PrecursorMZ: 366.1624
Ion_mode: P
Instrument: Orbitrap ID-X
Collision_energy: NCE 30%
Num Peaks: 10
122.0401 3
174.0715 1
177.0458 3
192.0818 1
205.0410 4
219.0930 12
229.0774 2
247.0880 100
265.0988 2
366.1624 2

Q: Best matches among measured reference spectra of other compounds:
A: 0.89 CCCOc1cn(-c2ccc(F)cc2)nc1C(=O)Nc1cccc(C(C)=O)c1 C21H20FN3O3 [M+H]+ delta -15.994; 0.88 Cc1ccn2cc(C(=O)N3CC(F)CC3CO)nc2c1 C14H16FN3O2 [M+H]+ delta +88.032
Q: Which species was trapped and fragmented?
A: [M+H]+
Q: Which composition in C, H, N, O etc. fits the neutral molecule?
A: C21H20FN3O2
Q: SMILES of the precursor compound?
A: CCCOc1cn(-c2ccc(F)cc2)nc1C(=O)N1CCc2ccccc21
